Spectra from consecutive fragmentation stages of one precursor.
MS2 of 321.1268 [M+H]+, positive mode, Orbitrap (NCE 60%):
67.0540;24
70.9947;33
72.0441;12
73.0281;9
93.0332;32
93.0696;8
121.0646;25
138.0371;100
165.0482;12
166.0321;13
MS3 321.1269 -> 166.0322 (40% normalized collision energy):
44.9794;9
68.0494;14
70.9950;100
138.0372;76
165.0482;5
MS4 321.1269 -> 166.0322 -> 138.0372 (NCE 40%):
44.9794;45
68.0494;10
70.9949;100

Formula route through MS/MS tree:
C16H21N2O3S+ -(C8H13NO2)-> C8H8NOS+ -(CO)-> C7H8NS+
Formula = C16H20N2O3S
Smiles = O=C(Cc1csc(C2CC2)n1)NC1C2CCC(C2)C1C(=O)O
